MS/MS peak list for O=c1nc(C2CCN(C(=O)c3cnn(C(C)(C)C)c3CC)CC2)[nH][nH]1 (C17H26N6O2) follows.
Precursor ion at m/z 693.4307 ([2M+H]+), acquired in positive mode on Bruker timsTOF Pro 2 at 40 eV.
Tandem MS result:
mz,intensity,formula
123.0563,18,C6H7N2O+
169.1092,8,C7H13N4O+
179.1190,57,C10H15N2O+
291.1572,100,C13H19N6O2+
347.2200,85,C17H27N6O2+
